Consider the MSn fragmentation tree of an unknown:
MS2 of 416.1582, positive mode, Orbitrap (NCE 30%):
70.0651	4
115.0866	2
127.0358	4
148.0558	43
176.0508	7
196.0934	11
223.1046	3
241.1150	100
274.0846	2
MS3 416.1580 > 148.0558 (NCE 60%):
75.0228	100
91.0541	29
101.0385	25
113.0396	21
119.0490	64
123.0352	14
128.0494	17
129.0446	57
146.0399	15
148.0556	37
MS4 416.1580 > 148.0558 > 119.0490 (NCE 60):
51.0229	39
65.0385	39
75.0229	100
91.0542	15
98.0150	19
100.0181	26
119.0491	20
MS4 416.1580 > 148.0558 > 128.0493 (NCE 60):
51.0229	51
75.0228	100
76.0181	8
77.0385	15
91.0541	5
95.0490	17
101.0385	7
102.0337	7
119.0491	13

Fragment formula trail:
C22H21F3N3O2+ -(C13H14F2N2O2)-> C9H7FN+ -(FH)-> C9H6N+
Adduct: [M+H]+
Formula: C22H20F3N3O2
Smiles: O=C(Cc1c[nH]c2ccc(F)cc12)NC1CCCN(Cc2ccc(F)cc2F)C1=O
